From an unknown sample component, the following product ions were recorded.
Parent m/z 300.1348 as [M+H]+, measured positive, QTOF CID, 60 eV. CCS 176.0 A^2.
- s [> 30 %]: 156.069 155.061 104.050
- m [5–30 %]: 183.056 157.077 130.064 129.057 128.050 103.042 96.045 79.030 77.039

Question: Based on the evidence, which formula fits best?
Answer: C16H17N3O3
Question: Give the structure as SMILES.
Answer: O=C(NC(C)C(C)C(=O)O)c1cnc(-c2ccccc2)nc1
